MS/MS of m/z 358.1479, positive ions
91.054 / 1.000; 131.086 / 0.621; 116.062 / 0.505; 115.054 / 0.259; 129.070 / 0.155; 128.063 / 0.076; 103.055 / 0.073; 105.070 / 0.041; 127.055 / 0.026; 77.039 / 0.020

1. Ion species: [M+H]+
2. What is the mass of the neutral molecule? 357.1399
3. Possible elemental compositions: C20H23NO3S (+2.1 ppm), C10H24FN7O2S2 (-3.0 ppm), C13H26ClFN3O3P (+6.1 ppm); 67 CHNOPSFCl formulas within 10 ppm
4. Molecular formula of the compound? C20H23NO3S
5. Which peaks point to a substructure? 91.054 = benzyl/tropylium; 77.039 = phenyl
6. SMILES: c1(CNC(=O)Cc2cccc(S(=O)(=O)CC)c2)ccc(C2CC2)cc1
7. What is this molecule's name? N-[(4-cyclopropylphenyl)methyl]-2-[3-(ethanesulfonyl)phenyl]acetamide
8. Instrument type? Bruker timsTOF Pro 2
9. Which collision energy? 60 eV
10. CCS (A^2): 193.5
